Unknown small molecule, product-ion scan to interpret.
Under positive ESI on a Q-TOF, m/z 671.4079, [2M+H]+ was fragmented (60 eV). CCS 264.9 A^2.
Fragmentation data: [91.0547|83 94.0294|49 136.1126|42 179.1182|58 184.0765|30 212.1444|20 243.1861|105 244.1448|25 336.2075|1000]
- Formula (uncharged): C21H25N3O
- SMILES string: c1ccc(CN2CC3C4CCC(C3C2)N(C(=O)c2cc[nH]c2)C4)cc1
